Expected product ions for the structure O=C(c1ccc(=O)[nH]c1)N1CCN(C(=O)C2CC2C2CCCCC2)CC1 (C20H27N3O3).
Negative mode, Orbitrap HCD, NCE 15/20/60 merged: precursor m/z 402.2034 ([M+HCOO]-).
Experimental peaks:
"m/z","intensità","assegnazione"
"41.998","0.02","CNO-"
"94.029","0.09","C5H4NO-"
"163.051","0.06","C8H7N2O2-"
"177.066","0.04","C9H9N2O2-"
"204.077","0.06","C10H10N3O2-"
"206.093","0.27","C10H12N3O2-"
"356.198","1.00","C20H26N3O3-"
